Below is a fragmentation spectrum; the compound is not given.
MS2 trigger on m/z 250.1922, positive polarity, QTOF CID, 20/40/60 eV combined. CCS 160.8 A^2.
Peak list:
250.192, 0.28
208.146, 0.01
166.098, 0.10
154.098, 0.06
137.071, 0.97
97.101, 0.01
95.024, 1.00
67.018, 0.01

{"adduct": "[M+H]+", "formula": "C14H23N3O", "smiles": "C=CCC(C)(C)CNC(=O)c1ccn(C(C)C)n1", "name": "N-(2,2-dimethylpent-4-en-1-yl)-1-(propan-2-yl)-1H-pyrazole-3-carboxamide"}
